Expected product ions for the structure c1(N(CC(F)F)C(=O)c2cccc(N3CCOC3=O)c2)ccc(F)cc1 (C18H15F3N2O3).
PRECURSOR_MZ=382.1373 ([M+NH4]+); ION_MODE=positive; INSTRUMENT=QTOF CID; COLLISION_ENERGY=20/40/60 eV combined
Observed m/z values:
190.0516, 100 = C10H8NO3+
365.1068, 6
326.1415, 5
41.0409, 5
